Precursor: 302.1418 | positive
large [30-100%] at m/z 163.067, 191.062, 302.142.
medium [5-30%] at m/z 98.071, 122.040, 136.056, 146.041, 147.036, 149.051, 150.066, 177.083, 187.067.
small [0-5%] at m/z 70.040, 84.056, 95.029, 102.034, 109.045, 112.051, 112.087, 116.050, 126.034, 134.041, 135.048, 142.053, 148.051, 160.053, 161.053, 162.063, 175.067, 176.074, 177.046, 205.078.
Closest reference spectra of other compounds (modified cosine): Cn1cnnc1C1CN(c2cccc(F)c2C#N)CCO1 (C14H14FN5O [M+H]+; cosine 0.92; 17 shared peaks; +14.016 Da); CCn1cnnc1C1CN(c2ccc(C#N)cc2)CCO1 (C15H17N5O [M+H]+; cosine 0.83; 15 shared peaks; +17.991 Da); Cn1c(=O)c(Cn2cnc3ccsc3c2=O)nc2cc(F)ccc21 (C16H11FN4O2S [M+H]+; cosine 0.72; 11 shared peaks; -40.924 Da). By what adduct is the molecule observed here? [M+H]+. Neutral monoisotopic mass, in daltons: 301.1339. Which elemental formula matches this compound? C15H16FN5O. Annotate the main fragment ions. 191.062 C10H8FN2O+; 163.067 C9H8FN2+; 150.066 C7H8N3O+; 149.051 C8H6FN2+; 146.041 C9H5FN+; 136.056 C8H7FN+; 122.040 C7H5FN+; 98.071 C4H8N3+. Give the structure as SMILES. c1ccc(F)c(C#N)c1N1CCOC(c2nncn2CC)C1. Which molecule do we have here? 2-[2-(4-ethyl-4H-1,2,4-triazol-3-yl)morpholin-4-yl]-6-fluorobenzonitrile. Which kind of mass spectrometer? Bruker timsTOF Pro 2. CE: 20/40/60 eV combined. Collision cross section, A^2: 162.9.
